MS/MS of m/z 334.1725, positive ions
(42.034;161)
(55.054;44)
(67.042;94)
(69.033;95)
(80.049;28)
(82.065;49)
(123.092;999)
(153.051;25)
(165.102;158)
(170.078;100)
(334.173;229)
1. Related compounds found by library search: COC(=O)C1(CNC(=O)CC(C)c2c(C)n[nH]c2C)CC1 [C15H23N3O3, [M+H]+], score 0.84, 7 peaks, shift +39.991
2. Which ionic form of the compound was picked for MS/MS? [M+H]+
3. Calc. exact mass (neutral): 333.1653
4. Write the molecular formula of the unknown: C18H21F2N3O
5. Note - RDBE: 9
6. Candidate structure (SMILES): Cc1n[nH]c(C)c1C(C)CC(=O)N1CCc2c(F)ccc(F)c2C1
7. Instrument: Orbitrap ID-X, MSn scans merged into one pseudo-MS2
8. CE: stepped or merged NCE 20/30/40/60
